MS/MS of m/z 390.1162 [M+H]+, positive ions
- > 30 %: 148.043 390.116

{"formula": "C15H23N3O5S2", "fragments": "148.043 C5H10NO2S+", "groups": "amide; sulfone; tertiary amine; sulfonamide; benzene ring", "name": "N-[3-(dimethylsulfamoyl)-4-methylphenyl]-2-(1,1-dioxo-1lambda6-thiomorpholin-4-yl)acetamide", "smiles": "Cc1ccc(NC(=O)CN2CCS(=O)(=O)CC2)cc1S(=O)(=O)N(C)C", "instrument": "Bruker timsTOF Pro 2", "collision_energy": "20 eV", "ccs": "194.1"}
